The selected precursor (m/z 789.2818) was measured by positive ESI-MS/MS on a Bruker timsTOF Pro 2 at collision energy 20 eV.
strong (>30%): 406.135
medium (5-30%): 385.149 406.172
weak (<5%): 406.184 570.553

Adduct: [2M+Na]+
Formula: C18H20F3N3O3
